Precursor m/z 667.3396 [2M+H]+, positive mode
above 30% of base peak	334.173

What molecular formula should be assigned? C18H21F2N3O
Write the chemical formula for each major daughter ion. 334.173 C18H22F2N3O+
Instrument: Bruker timsTOF Pro 2
Energy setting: 20 eV
CCS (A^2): 269.0
